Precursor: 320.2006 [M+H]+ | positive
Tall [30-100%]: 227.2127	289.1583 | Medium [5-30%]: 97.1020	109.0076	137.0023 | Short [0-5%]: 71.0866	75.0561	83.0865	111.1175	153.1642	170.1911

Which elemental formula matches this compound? C14H29N3O3S. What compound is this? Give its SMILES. CCC(C)(C)C1CCC(NC(=O)CNS(=O)(=O)NC)CC1. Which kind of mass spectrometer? Bruker timsTOF Pro 2. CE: stepped 20/40/60 eV. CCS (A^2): 185.7.
